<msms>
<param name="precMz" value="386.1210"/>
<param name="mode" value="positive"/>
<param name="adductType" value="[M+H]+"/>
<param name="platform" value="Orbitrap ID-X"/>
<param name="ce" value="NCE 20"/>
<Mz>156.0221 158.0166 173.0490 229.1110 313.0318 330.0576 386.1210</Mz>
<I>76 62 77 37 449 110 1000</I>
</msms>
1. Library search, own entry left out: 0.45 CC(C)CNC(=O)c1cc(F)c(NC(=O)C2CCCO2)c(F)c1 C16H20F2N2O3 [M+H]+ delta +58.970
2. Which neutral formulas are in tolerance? C16H21ClFN5OS (-0.6 ppm), C17H19N7S2 (-1.6 ppm), C13H21F6NO3S (-2.4 ppm), C17H22ClFN3O2P (+3.9 ppm), C11H16ClF4N9 (-4.2 ppm); 61 CHNOPSFCl formulas within 5 ppm
3. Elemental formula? C16H21ClFN5OS
4. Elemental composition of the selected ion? C16H22ClFN5OS+
5. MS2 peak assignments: 313.0318 C12H11ClFN4OS+; 173.0490 C5H9N4OS+; 156.0221 C5H6N3OS+
6. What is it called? N-(tert-butyl)-2-({4-[(2-chloro-6-fluorobenzyl)amino]-5-methyl-4H-1,2,4-triazol-3-yl}sulfanyl)acetamide
7. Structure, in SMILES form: Cc1nnc(SCC(=O)NC(C)(C)C)n1NCc1c(F)cccc1Cl
